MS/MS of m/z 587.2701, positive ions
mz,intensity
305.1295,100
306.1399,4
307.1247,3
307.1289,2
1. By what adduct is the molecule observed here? [2M+Na]+
2. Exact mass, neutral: 282.1402
3. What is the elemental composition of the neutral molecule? C14H22N2O2S
4. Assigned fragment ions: 305.1295 C14H22N2NaO2S+
5. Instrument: Bruker timsTOF Pro 2
6. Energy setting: 40 eV
7. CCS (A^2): 229.1
